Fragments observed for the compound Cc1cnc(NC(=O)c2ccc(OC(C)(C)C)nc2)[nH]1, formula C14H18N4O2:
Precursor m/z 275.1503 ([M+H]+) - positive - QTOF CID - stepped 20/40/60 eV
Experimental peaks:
HIGH (30-100%): m/z 219.0884 / 98.0721 / 122.0246
MID (5-30%): m/z 94.0295 / 201.0780
LOW (0-5%): m/z 275.1509 / 71.0606 / 66.0343
CCS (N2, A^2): 174.4
